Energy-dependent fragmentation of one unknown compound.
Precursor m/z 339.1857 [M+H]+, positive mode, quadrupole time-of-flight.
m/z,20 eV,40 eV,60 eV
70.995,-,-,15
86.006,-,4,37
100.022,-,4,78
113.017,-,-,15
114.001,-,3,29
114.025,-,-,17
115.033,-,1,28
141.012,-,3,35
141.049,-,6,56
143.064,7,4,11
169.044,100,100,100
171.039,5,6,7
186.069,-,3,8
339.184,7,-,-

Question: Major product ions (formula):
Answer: 169.044 C7H9N2OS+; 143.064 C6H11N2S+; 141.049 C6H9N2S+; 141.012 C5H5N2OS+; 115.033 C4H7N2S+; 114.025 C4H6N2S+; 113.017 C4H5N2S+; 100.022 C4H6NS+
Question: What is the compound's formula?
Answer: C16H26N4O2S
Question: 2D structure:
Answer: CCNc1nc(C)c(C(=O)NCCNC(=O)CC2CCCC2)s1
